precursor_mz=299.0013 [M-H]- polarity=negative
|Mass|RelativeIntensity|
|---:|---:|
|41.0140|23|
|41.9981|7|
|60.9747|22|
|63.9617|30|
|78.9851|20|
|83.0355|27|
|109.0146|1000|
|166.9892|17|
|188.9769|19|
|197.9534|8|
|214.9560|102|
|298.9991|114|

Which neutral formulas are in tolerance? C10H9ClN4O3S (+0.6 ppm), C7H9F5O5S (-1.7 ppm), C11H2ClFN8 (+3.6 ppm); 34 CHNOPSFCl formulas within 5 ppm. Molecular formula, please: C10H9ClN4O3S. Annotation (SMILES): O=C(CS(=O)(=O)c1ccc(Cl)cc1)Nc1ncn[nH]1. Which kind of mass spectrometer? Orbitrap ID-X. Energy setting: stepped or merged NCE 15/20/60.
